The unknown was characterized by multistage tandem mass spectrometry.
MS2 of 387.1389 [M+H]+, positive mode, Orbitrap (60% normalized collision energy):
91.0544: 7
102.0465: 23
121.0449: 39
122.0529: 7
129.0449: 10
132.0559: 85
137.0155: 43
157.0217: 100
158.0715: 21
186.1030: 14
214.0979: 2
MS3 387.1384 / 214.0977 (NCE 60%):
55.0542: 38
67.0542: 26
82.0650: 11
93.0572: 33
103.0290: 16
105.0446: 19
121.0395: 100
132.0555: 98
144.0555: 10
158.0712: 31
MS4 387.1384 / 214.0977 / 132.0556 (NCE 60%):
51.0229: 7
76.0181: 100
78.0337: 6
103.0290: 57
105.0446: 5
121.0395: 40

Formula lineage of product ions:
C20H21ClFN4O+, minus C8H9ClFN gives C12H12N3O+, minus C5H6O gives C7H6N3+
Question: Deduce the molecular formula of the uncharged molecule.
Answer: C20H20ClFN4O
Question: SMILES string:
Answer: CC(NC(=O)C1CCN(c2ccc(C#N)cn2)CC1)c1ccc(Cl)c(F)c1
